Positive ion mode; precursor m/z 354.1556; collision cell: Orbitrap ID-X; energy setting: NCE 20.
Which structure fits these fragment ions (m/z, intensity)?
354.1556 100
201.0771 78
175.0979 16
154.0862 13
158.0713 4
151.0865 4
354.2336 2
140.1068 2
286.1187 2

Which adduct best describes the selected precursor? [M+H]+. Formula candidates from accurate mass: C14H23F3N3O2P (+0.9 ppm), C18H19N5O3 (-1.3 ppm), C13H19F4N5O2 (+2.4 ppm), C13H28ClN5S2 (+2.4 ppm), C12H24ClN5O5 (+4.9 ppm); 27 CHNOPSFCl formulas within 5 ppm. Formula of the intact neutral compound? C18H19N5O3. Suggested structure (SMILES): COc1ccc(OC)c(NC(=O)NCc2cccnc2-n2ccnc2)c1.
